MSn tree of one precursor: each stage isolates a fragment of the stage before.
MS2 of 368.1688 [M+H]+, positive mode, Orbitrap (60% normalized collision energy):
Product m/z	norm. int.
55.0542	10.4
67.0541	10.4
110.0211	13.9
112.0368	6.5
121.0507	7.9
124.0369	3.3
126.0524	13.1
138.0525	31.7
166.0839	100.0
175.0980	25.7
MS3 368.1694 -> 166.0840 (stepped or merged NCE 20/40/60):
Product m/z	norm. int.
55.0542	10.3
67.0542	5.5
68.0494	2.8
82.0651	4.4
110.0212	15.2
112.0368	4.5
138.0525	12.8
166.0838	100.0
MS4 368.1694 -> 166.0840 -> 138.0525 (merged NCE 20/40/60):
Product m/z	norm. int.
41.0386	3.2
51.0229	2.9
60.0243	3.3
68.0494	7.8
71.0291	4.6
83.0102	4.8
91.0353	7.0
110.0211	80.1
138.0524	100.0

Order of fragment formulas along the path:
C17H21F3N5O+ -(C10H10N4O)-> C7H11F3N+ -(C2H4)-> C5H7F3N+
{"formula": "C17H20F3N5O", "smiles": "Cn1cnc(-c2cccc(NC(=O)C3CCCN(CC(F)(F)F)C3)c2)n1"}
